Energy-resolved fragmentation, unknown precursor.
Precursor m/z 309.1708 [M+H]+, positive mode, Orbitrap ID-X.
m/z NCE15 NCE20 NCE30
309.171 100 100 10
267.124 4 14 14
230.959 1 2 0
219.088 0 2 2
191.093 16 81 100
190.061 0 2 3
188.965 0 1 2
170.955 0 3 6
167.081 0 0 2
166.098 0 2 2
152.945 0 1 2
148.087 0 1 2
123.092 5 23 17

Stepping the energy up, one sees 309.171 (C18H21N4O+) lose its lead to 191.093 (C9H11N4O+).
1. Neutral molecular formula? C18H20N4O
2. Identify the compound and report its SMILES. CC(Cc1noc(-c2cnc3n2CCCC3)n1)c1ccccc1
